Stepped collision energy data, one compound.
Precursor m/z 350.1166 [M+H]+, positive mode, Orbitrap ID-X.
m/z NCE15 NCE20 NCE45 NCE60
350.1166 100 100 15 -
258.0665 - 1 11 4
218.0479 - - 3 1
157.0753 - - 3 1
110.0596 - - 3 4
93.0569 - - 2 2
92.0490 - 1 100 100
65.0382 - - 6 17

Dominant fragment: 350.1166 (C19H17ClN5+) at low energy, 92.0490 (C6H6N+) at high energy.
Q: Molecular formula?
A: C19H16ClN5
Q: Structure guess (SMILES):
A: c1ncccc1CNc1cc(C)nc2c(-c3ccc(Cl)cc3)cnn12
